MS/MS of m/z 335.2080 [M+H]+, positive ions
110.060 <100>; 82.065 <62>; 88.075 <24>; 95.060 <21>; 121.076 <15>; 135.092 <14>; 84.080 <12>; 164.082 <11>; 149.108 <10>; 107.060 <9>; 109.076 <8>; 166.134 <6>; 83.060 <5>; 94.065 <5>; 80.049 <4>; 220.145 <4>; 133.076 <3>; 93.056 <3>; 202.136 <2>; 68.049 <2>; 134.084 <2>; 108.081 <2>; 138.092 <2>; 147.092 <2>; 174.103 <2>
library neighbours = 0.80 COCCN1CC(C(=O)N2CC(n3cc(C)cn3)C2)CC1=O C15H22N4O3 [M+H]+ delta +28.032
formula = C17H26N4O3
fragments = 110.060 C6H8NO+, 88.075 C4H10NO+, 82.065 C5H8N+
diagnostic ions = 84.080 = tetrahydropyridinium (piperidine type)
groups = amide; lactam; methoxy; piperidine; pyrazole
smiles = COCCN1CC(C(=O)N2CCC(c3c[nH]nc3C)CC2)CC1=O
instrument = Bruker timsTOF Pro 2
collision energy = 60 eV
ccs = 167.2
